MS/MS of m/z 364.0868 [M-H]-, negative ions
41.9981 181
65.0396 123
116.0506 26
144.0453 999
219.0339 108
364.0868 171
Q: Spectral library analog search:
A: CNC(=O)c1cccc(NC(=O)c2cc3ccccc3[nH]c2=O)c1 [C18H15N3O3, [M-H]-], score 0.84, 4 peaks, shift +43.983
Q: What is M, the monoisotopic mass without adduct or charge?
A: 365.0946
Q: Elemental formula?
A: C18H15N5O2S
Q: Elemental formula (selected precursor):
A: C18H14N5O2S-
Q: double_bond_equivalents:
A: 14
Q: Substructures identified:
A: amide; lactam; benzene ring; thiazole; pyrimidine
Q: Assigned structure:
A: O=C(Cc1csc(-c2ncccn2)n1)NCc1ccc2c(c1)CC(=O)N2
Q: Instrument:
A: Orbitrap ID-X, MSn scans merged into one pseudo-MS2
Q: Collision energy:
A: NCE 20/30/40/60 merged
